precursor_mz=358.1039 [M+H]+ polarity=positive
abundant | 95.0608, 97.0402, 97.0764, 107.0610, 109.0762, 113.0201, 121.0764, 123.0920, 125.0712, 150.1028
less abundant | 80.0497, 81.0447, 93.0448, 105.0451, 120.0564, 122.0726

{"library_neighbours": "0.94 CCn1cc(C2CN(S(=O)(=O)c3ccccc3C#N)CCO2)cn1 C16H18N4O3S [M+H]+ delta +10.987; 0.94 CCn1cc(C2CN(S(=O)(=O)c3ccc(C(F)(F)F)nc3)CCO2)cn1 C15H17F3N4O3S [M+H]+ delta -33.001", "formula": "C15H17F2N3O3S", "fragments": "150.1028 C8H12N3+, 125.0712 C6H9N2O+, 123.0920 C7H11N2+, 113.0201 C6H3F2+, 97.0402 C4H5N2O+", "smiles": "CCn1cc(C2CN(S(=O)(=O)c3cc(F)ccc3F)CCO2)cn1", "instrument": "Bruker timsTOF Pro 2", "collision_energy": "60 eV", "ccs": "177.8"}
